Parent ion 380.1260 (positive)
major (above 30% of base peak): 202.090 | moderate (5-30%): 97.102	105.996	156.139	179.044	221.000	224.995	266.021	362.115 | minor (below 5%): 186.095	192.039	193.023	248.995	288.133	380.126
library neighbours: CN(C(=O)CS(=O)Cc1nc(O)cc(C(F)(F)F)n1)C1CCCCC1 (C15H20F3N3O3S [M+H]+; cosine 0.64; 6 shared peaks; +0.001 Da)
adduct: [M+H]+
formula: C15H20F3N3O3S
fragments: 362.115 C15H19F3N3O2S+; 266.021 C8H7F3N3O2S+; 224.995 C6H4F3N2O2S+; 202.090 C9H16NO2S+; 105.996 C2H4NO2S+
neutral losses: H2O (water) to 362.115
smiles: CC1CCC(NC(=O)CS(=O)Cc2nc(O)cc(C(F)(F)F)n2)CC1
instrument: Bruker timsTOF Pro 2
collision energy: 20 eV
ccs: 182.3
